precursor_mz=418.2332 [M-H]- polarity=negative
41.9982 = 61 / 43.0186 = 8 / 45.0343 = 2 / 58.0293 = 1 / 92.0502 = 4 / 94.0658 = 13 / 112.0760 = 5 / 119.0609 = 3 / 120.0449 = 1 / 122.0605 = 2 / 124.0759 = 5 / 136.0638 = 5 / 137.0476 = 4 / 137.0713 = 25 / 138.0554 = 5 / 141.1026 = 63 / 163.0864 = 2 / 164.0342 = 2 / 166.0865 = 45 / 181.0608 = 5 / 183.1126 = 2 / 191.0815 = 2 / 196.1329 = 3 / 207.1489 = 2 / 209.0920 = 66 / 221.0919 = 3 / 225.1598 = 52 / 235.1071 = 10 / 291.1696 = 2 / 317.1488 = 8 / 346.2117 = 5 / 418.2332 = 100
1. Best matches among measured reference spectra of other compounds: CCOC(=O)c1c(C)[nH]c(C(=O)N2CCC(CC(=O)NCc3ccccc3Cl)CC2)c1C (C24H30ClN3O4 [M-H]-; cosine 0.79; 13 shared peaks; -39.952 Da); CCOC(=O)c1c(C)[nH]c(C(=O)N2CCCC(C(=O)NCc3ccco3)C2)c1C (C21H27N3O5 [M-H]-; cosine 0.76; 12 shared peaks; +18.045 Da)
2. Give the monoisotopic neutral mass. 419.2420
3. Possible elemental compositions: C17H37Cl2F2N5 (+2.5 ppm), C22H33N3O5 (-3.7 ppm), C14H35ClFN7O4 (-4.4 ppm); 35 CHNOPSFCl formulas within 5 ppm
4. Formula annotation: C22H33N3O5
5. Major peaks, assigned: 209.0920 C10H13N2O3-; 141.1026 C7H13N2O-; 41.9982 CNO-
6. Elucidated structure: O=C(CC1CCN(C(=O)c2[nH]c(C)c(C(=O)OCC)c2C)CC1)NCC1CCCO1
7. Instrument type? Orbitrap ID-X, MSn scans merged into one pseudo-MS2
8. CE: NCE 20/40/45/60 merged
